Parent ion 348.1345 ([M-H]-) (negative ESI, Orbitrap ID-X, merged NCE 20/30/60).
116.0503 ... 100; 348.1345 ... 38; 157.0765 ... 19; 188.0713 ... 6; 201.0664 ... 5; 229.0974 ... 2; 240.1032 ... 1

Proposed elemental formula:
C20H19N3O3
Which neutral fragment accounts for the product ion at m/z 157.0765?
C10H9NO3
Molecular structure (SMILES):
CCOC(=O)c1cccc(NC(=O)c2cc(C)nn2-c2ccccc2)c1
Best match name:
ETHYL 3-(3-METHYL-1-PHENYL-1H-PYRAZOLE-5-AMIDO)BENZOATE
